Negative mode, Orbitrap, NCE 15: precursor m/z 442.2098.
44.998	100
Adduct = [M+HCOO]-
Formula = C21H27N5O3
Precursor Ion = C22H28N5O5-
Smiles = c1(C(=O)N2CCN(C(=O)NCc3ccc(OC)cc3)CC2)cc2n(n1)CCCC2
